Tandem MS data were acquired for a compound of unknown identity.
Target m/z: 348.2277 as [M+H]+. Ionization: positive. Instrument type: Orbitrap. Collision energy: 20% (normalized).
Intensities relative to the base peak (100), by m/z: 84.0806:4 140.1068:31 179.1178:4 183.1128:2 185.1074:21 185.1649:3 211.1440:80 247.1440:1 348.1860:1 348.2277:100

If [M+H]+ is correct, the neutral compound is 348.2277 - 1.0073 = 347.2204 Da.
5 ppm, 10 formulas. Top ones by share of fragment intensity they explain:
C19H29N3O3 -1.3 ppm, 100%
C13H30N7O2P +1.6 ppm, 85%
C12H26FN9O2 +3.1 ppm, 85%
C12H29N9OS -3.3 ppm, 85%
Formula C19H29N3O3 matches the most product ion signal (-1.3 ppm, 7 rings plus double bonds).
Sub-formulas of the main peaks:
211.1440 C11H19N2O2+, loss of C8H11NO
185.1074 C12H13N2+, loss of C7H17NO3
179.1178 C10H15N2O+, loss of C9H15NO2
140.1068 C8H14NO+, loss of C11H16N2O2
84.0806 C5H10N+, loss of C14H20N2O3; tetrahydropyridinium (piperidine type)
Q: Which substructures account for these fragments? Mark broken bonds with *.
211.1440 *C(=O)N1CCC(N2CCC(OC)C2)CC1
179.1178 *C(=O)N1CCC(N2CCC(*)C2)CC1
84.0806 *C1CCN(*)CC1
Compound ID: N-(2-ethoxyphenyl)-4-(3-methoxypyrrolidin-1-yl)piperidine-1-carboxamide; molecular formula C19H29N3O3; SMILES CCOc1ccccc1NC(=O)N1CCC(N2CCC(OC)C2)CC1
Some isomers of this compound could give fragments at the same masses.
